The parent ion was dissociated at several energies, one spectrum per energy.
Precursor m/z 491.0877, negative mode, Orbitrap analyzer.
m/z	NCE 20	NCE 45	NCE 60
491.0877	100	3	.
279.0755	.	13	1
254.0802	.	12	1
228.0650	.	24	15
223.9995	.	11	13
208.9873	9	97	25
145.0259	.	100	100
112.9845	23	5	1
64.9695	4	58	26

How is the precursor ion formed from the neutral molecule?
[M-H]-
Assigned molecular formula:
C23H19F3N2O5S
Output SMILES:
O=C(Nc1ccc2c(c1)OCCO2)c1ccc(CNS(=O)(=O)c2cccc(C(F)(F)F)c2)cc1
